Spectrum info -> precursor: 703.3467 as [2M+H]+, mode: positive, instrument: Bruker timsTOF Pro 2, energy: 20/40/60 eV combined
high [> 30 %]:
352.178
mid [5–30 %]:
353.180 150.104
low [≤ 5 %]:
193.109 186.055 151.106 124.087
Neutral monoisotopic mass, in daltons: 351.1695
Top-ranked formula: C19H21N5O2
Structure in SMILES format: Cc1nc(-c2ccccc2)oc1C(=O)NC(C)c1nnc2n1CCCC2
What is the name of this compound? 4-methyl-2-phenyl-N-(1-{5H,6H,7H,8H-[1,2,4]triazolo[4,3-a]pyridin-3-yl}ethyl)-1,3-oxazole-5-carboxamide
